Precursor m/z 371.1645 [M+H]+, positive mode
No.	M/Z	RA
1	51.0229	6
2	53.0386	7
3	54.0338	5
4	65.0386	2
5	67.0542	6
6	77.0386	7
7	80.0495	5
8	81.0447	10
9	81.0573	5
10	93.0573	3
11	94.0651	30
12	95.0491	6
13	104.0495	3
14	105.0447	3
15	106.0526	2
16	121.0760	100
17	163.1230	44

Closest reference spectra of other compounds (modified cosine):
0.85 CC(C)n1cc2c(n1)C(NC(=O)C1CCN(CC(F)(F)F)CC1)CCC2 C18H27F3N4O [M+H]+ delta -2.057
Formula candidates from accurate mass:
C18H22N6OS (-1.0 ppm), C22H23FO4 (-2.2 ppm), C20H23ClN4O (+3.2 ppm), C15H23FN6O2S (-4.1 ppm); 44 CHNOPSFCl formulas within 5 ppm
Which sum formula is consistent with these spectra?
C20H23ClN4O
Q: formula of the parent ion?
C20H24ClN4O+
Q: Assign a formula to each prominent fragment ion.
163.1230 C10H15N2+, 121.0760 C7H9N2+, 95.0491 C6H7O+, 94.0651 C6H8N+, 81.0447 C4H5N2+, 77.0386 C6H5+, 53.0386 C4H5+, 51.0229 C4H3+
Present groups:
amide, benzene ring, indole, pyrazole, aryl chloride
SMILES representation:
CC(C)n1cc2c(n1)C(NC(=O)Cc1c[nH]c3cccc(Cl)c13)CCC2
Which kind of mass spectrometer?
Orbitrap ID-X, MSn scans merged into one pseudo-MS2
Collision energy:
NCE 20/30/40/60 merged
